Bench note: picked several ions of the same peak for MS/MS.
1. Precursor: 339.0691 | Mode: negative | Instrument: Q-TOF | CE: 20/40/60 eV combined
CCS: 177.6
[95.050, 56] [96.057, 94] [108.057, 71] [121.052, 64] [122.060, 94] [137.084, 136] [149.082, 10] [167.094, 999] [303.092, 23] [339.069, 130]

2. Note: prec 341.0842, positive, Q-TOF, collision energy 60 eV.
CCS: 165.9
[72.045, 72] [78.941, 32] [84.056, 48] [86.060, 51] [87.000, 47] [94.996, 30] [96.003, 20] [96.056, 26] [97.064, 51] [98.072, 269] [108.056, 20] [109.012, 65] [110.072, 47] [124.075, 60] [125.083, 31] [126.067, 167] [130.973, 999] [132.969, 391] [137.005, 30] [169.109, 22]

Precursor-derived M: 340.0764 from 339.0691 as [M-H]-, 340.0769 from 341.0842 as [M+H]+.
1. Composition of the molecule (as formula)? C14H17ClN4O2S
2. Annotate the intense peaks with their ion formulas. from the [M-H]- precursor, 167.094 C7H11N4O-; 137.084 C6H9N4-; 122.060 C7H8NO-; 108.057 C5H6N3-; 96.057 C4H6N3-
3. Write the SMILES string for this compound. Cc1n[nH]c(C2CN(C(=O)CCc3ccc(Cl)s3)CCO2)n1
